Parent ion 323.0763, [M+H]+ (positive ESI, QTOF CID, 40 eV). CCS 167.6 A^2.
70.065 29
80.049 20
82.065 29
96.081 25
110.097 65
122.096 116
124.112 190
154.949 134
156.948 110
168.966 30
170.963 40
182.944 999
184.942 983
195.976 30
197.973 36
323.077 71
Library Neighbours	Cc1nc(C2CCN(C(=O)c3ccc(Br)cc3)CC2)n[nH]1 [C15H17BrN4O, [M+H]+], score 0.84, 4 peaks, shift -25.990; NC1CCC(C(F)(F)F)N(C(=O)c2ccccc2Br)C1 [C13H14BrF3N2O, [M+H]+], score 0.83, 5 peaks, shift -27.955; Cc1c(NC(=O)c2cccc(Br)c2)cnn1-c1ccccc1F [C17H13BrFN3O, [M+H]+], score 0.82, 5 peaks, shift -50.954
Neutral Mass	322.0681
Formula	C15H19BrN2O
Groups	amide, tertiary amine, benzene ring, pyrrolidine, aryl bromide
Smiles	O=C(NCC1CCN(C2CC2)C1)c1ccc(Br)cc1
